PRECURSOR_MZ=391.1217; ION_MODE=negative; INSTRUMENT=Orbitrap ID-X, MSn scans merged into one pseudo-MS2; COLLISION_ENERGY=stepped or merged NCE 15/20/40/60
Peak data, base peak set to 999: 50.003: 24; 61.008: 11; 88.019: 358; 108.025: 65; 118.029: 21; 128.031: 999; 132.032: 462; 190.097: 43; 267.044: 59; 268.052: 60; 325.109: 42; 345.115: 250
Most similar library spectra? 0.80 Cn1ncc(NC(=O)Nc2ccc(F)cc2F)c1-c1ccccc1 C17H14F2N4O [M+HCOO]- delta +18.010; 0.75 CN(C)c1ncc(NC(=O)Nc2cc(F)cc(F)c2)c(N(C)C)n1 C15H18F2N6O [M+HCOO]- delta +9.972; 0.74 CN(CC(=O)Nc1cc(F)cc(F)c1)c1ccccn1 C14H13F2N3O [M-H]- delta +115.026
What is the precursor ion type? [M+HCOO]-
Candidate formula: C17H16F2N4O2
Precursor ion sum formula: C18H17F2N4O4-
Q: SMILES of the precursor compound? n1oc2ccc(NC(=O)Nc3c(F)cccc3F)cc2c1CN(C)C
